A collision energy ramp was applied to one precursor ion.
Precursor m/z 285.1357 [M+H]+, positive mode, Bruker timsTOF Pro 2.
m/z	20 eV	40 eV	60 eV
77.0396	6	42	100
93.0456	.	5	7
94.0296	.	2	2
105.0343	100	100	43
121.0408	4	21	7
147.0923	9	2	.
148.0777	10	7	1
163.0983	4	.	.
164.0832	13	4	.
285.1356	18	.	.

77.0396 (C6H5+) becomes the base peak at high energy, while 105.0343 (C7H5O+) holds that role at low energy.
1. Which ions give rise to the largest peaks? 164.0832 C8H10N3O+; 148.0777 C9H10NO+; 121.0408 C6H5N2O+; 105.0343 C7H5O+; 77.0396 C6H5+
2. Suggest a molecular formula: C15H16N4O2
3. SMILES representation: Cc1ncncc1C(=O)NCCNC(=O)c1ccccc1
